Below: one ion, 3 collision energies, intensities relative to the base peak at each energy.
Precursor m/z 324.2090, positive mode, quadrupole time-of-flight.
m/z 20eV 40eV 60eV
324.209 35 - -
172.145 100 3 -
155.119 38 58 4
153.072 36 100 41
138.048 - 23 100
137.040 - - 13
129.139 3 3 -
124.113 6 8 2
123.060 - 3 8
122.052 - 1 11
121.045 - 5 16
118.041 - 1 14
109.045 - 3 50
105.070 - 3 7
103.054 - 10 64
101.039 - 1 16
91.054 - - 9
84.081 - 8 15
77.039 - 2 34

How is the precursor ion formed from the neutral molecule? [M+H]+. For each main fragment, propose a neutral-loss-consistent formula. 172.145 C8H18N3O+, 155.119 C8H15N2O+, 153.072 C9H10FO+, 137.040 C8H6FO+, 122.052 C8H7F+, 121.045 C8H6F+, 109.045 C7H6F+, 103.054 C8H7+. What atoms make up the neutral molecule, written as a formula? C17H26FN3O2. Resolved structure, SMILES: COc1cc(C(C)NC(=O)N2CCC(CN(C)C)C2)ccc1F.
